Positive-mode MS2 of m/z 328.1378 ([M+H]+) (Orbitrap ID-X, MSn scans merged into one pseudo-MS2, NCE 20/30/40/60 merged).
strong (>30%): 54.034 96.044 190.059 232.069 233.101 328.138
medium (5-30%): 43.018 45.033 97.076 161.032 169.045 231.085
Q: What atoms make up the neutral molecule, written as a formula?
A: C14H16F3N5O
Q: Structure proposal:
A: Cc1oncc1CN1CCN(c2nccc(C(F)(F)F)n2)CC1
